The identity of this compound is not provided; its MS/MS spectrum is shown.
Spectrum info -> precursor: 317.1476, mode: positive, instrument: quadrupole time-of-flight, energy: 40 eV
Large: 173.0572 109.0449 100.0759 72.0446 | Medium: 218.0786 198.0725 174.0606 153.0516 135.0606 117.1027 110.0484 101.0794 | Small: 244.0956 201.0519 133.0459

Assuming [M+H]+, subtracting the adduct gives 317.1476 - 1.0073 = 316.1403 Da for the neutral.
A 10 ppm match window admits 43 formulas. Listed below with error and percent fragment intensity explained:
C15H19F3N2O2 +1.5 ppm, 98%
C13H16N8O2 +2.2 ppm, 80%
C18H18F2N2O +5.1 ppm, 80%
C15H22F2N2OS -5.6 ppm, 96%
Best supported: C15H19F3N2O2, mass error +1.5 ppm, RDBE 6.
Assigned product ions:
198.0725 C10H10F2NO+, loss of C5H10FNO
173.0572 C9H8F3+, loss of C6H12N2O2
153.0516 C9H7F2+, loss of C6H13FN2O2
135.0606 C9H8F+, loss of C6H12F2N2O2
117.1027 C5H13N2O+, loss of C10H7F3O
100.0759 C5H10NO+, loss of C10H10F3NO
72.0446 C3H6NO+, loss of C12H14F3NO
Verdict: N-[2-(dimethylcarbamoyl)ethyl]-4,4,4-trifluoro-3-phenylbutanamide, formula C15H19F3N2O2, SMILES CN(C)C(=O)CCNC(=O)CC(c1ccccc1)C(F)(F)F.
